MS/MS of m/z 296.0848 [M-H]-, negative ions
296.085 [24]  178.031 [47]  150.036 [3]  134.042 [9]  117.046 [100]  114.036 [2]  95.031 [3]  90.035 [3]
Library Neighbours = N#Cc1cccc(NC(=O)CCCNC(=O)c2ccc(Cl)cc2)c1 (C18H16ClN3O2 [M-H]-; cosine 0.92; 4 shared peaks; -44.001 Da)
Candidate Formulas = C16H12FN3O2 (+2.4 ppm), C19H11N3O (+6.3 ppm), C11H10F3N7 (-9.8 ppm); 36 CHNOPSFCl formulas within 10 ppm
Formula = C16H12FN3O2
Fragments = 178.031 C9H5FNO2-; 134.042 C8H5FN-; 117.046 C7H5N2-
Name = N-(3-cyanophenyl)-2-[(4-fluorophenyl)formamido]acetamide
Smiles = N#Cc1cccc(NC(=O)CNC(=O)c2ccc(F)cc2)c1
Instrument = Bruker timsTOF Pro 2
Collision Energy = stepped 20/40/60 eV
Ccs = 170.4
